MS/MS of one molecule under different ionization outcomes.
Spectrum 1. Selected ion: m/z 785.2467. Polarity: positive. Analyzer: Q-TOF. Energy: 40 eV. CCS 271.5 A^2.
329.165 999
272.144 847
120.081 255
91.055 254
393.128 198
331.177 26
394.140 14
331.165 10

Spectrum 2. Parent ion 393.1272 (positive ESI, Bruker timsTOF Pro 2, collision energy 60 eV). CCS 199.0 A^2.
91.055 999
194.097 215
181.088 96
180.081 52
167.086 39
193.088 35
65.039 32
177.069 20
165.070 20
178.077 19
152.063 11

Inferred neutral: 392.1197 from 785.2467 as [2M+H]+, 392.1199 from 393.1272 as [M+H]+
Formula	C22H20N2O3S
Fragments	from the [2M+H]+ precursor, 120.081 C8H10N+, 91.055 C7H7+
Smiles	O=C(CNS(=O)(=O)Cc1ccccc1)Nc1ccc2c(c1)Cc1ccccc1-2
